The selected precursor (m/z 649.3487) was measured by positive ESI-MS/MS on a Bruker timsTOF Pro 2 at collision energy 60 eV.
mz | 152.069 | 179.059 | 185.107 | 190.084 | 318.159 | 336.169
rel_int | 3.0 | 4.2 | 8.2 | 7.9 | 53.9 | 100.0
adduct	[2M+Na]+
neutral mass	313.1790
formula	C18H23N3O2
smiles	CCC(=O)N1CCCCC1C(=O)Nc1ccc2[nH]c(C)cc2c1
